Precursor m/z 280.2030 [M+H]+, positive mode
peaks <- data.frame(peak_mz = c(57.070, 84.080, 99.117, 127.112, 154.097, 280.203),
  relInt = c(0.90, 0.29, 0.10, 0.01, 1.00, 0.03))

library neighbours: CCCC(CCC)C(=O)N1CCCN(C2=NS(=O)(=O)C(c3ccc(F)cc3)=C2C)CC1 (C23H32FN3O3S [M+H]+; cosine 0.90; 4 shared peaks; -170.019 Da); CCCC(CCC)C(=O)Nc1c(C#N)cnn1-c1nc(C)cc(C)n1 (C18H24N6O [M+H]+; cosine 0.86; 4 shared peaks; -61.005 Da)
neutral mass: 279.1947
formula: C15H25N3O2
precursor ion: C15H26N3O2+
fragments: 154.097 C7H12N3O+; 84.080 C5H10N+; 57.070 C4H9+
smiles: CCCC(C(=O)N1CCCCC1c1ncon1)C(C)C
instrument: Orbitrap ID-X
collision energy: NCE 20
